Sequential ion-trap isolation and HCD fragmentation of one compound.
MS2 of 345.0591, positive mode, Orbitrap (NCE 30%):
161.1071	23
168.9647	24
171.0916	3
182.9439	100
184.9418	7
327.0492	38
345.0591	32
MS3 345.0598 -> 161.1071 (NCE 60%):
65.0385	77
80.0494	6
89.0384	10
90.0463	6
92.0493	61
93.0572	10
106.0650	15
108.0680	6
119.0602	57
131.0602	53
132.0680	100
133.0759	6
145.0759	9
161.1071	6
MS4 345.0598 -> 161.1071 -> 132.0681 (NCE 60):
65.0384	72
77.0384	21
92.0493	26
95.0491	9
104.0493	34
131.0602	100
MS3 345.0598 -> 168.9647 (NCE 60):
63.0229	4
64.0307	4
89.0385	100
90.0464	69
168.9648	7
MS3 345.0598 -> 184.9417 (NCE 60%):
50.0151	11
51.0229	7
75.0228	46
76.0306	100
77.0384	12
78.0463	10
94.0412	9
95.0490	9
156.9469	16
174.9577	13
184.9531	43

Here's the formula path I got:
C17H18BrN2O+ -(C7H5BrO)-> C10H13N2+ -(C2H5)-> C8H8N2+
adduct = [M+H]+
formula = C17H17BrN2O
name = 2-bromo-N-(2-pyrrolidin-1-ylphenyl)benzamide
smiles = O=C(Nc1ccccc1N1CCCC1)c1ccccc1Br
